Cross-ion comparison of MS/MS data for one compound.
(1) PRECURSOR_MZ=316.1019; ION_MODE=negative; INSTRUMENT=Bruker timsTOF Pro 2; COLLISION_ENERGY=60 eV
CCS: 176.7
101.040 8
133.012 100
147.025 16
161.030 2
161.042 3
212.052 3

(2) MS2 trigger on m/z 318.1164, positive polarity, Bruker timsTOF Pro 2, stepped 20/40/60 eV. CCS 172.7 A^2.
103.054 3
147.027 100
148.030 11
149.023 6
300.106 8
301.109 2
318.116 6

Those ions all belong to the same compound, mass 317.1092 from 316.1019 as [M-H]-, 317.1091 from 318.1164 as [M+H]+.
Formula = C17H19NO3S
Fragments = from the [M-H]- precursor, 161.042 C10H9S-, 133.012 C8H5S-
Smiles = CN(Cc1csc2ccccc12)C(=O)C1CCC(C(=O)O)C1
